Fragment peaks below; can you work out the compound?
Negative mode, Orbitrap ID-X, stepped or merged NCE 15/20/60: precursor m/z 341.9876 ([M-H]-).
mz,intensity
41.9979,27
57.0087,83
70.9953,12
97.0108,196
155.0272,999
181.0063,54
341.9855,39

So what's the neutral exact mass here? 342.9949. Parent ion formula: C13H10Cl2N3O2S-. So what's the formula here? C13H11Cl2N3O2S. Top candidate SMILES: Cc1ccsc1C(=O)NNC(=O)Nc1ccc(Cl)c(Cl)c1.
